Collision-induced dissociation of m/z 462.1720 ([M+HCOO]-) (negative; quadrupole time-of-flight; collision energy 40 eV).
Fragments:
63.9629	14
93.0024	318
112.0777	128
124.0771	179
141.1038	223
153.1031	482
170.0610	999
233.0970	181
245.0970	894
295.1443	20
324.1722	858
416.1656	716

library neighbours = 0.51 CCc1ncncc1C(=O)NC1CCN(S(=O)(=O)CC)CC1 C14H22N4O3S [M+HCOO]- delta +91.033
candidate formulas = C14H24F5N7S (+0.9 ppm), C21H27N3O4S (+3.8 ppm), C15H30Cl2FN5O3 (+6.8 ppm), C20H33Cl2N3S (-8.2 ppm); 125 CHNOPSFCl formulas within 10 ppm
formula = C21H27N3O4S
fragments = 416.1656 C21H26N3O4S-, 324.1722 C19H22N3O2-, 170.0610 C11H8NO-, 153.1031 C8H13N2O-, 93.0024 C2H5O2S-
neutral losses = CH2O2 (formic acid from the adduct) to 416.1656
rdbe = 10
smiles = CCS(=O)(=O)N1CCC(NC(=O)CCNC(=O)c2ccc3ccccc3c2)CC1
